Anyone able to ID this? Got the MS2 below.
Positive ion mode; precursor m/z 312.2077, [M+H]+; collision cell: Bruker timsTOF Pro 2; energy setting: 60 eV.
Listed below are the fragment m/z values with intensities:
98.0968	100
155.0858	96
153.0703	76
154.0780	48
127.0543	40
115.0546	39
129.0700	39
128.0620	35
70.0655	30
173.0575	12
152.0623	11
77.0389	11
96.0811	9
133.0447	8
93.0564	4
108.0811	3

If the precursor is [M+H]+, then M = 312.2077 - 1.0073 = 311.2004 Da.
We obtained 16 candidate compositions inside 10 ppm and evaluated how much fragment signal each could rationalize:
C19H25N3O +2.1 ppm, 96%
C9H23F2N9O +3.4 ppm, 69%
C12H22FN9 +7.1 ppm, 59%
We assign C19H25N3O, which fits the MS/MS peaks best (+2.1 ppm; RDBE = 9).
Major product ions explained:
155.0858 C12H11+, loss of C7H15N3O
154.0780 C12H10+, loss of C7H16N3O
153.0703 C12H9+, loss of C7H17N3O
127.0543 C10H7+, loss of C9H19N3O
98.0968 C6H12N+, loss of C13H14N2O
With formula C19H25N3O, the structure that explains the spectrum is CC(NC(=O)NC1CCCN(C)C1)c1cccc2ccccc12.
